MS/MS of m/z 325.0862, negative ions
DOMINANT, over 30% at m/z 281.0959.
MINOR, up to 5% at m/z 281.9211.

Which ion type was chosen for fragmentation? [M-H]-
Assigned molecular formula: C14H18N2O5S
Double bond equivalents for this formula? 7
Structural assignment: O=C(O)c1csc(C2CCN(C(=O)OC3CCOC3)CC2)n1
Instrument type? Bruker timsTOF Pro 2
CE: 20 eV
Collision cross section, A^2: 207.7
